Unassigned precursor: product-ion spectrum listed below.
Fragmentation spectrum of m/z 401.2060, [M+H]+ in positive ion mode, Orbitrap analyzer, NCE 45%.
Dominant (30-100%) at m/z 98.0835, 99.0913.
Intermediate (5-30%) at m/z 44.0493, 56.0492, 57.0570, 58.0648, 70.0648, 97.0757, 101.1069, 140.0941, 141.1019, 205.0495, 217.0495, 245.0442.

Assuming [M+H]+, subtracting the adduct gives 401.2060 - 1.0073 = 400.1987 Da for the neutral.
Filtering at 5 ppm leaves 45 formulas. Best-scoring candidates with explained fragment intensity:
C17H29ClN6O3 -0.6 ppm, 100%
C13H27F3N8OS +1.7 ppm, 96%
C20H30F2N2O2S -2.2 ppm, 100%
C22H28N2O5 -2.7 ppm, 100%
C15H28N8O3S -4.5 ppm, 100%
Candidate C22H28N2O5 preferred (-2.7 ppm, RDBE 10); candidates such as C17H29ClN6O3 achieve the same coverage only with more heteroatom kinds.
Formulas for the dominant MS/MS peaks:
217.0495 C12H9O4+, loss of C10H20N2O
141.1019 C7H13N2O+, loss of C15H16O4
101.1069 C5H13N2+, loss of C17H16O5
99.0913 C5H11N2+, loss of C17H18O5
98.0835 C5H10N2+, loss of C17H19O5
97.0757 C5H9N2+, loss of C17H20O5
57.0570 C3H7N+, loss of C19H22NO5
Proposed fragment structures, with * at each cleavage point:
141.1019 *CC(=O)N1CCN(C)CC1
101.1069 *N1CCN(C)CC1
99.0913 *N1CCN(C)CC1
98.0835 *N1CCN(C)CC1
Name: 4,8,8-trimethyl-5-[2-(4-methyl-1-piperazinyl)-2-oxoethoxy]-9,10-dihydro-2H,8H-pyrano[2,3-f]chromen-2-one; Formula: C22H28N2O5; SMILES: Cc1cc(=O)oc2c3c(cc(OCC(=O)N4CCN(C)CC4)c12)OC(C)(C)CC3
